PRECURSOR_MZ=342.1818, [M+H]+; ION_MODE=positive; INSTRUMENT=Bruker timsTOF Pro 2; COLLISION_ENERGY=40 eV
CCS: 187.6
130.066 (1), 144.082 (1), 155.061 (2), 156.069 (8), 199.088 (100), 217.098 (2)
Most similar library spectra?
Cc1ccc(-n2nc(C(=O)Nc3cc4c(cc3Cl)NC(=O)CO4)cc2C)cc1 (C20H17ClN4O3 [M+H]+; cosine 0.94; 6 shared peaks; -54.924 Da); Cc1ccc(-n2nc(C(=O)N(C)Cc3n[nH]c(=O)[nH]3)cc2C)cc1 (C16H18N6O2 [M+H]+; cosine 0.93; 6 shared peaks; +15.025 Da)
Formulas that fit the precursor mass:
C19H23N3O3 (+1.7 ppm), C13H25F2N3O5 (-5.0 ppm), C14H23F4N3O2 (+5.5 ppm), C19H26ClF2N (+6.9 ppm); 40 CHNOPSFCl formulas within 10 ppm
Anyone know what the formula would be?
C19H23N3O3
Assign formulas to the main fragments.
199.088 C12H11N2O+, 156.069 C10H8N2+
Which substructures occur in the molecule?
ester; amide; methoxy; benzene ring; pyrrolidine; pyrazole
Structure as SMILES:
COC(=O)C1(C)CCN(C(=O)c2cc(C)n(-c3ccc(C)cc3)n2)C1
